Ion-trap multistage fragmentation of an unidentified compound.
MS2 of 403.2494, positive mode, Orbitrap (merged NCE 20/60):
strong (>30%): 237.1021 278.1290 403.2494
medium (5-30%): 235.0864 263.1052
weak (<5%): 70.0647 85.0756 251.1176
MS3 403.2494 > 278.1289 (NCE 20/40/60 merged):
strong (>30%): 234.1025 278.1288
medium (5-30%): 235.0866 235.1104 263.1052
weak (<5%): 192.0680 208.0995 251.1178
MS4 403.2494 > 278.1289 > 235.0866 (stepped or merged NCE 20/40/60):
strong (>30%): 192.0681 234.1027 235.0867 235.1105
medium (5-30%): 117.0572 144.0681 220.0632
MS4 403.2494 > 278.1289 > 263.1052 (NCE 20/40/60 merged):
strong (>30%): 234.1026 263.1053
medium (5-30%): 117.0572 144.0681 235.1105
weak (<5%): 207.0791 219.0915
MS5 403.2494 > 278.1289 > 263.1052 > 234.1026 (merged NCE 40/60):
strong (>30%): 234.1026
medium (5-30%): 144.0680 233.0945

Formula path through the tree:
C25H31N4O+ -(C8H15N)-> C17H16N3O+ -(C2H5N)-> C15H11N2O+
C25H31N4O+ -(C8H15N)-> C17H16N3O+ -(CH3)-> C16H13N3O+ -(CHO)-> C15H12N3+
ADDUCT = [M+H]+
FORMULA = C25H30N4O
SMILES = COc1ccc(-c2nc(N3CCN(C4CCCCC4)CC3)c3ccccc3n2)cc1
